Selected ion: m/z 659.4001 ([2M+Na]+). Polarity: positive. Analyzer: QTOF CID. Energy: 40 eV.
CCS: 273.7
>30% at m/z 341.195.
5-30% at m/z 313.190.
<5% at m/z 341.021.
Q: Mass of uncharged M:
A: 318.2056
Q: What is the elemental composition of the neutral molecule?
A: C17H26N4O2
Q: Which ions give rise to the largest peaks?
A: 341.195 C17H26N4NaO2+
